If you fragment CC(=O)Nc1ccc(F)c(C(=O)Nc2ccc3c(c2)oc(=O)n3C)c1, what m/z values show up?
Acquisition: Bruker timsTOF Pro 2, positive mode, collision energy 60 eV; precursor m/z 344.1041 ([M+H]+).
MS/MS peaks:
83.030 [59.2],
90.034 [9.4],
92.050 [7.1] <C6H6N+>,
97.045 [3.4] <C6H6F+>,
104.050 [2.0],
110.041 [100.0] <C6H5FN+>,
111.025 [15.7],
112.056 [3.9] <C6H7FN+>,
124.057 [5.8] <C7H7FN+>,
138.036 [25.2] <C7H5FNO+>,
139.020 [6.5],
152.051 [10.9] <C8H7FNO+>,
163.052 [5.3],
180.046 [22.6] <C9H7FNO2+>
CCS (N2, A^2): 183.8
